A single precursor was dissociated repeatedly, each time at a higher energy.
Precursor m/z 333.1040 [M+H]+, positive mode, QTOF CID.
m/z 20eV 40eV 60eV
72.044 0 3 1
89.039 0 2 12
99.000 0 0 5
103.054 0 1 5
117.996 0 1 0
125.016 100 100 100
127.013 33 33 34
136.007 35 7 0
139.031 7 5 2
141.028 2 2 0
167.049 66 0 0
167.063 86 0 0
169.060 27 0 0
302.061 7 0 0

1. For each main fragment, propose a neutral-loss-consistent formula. 167.063 C10H12Cl+, 136.007 C3H6NO3S+, 125.016 C7H6Cl+, 89.039 C7H5+
2. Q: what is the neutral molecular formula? C14H21ClN2O3S
3. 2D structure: Clc1ccccc1C(C(C)C)N(C)C(=O)CS(=O)(=O)NC
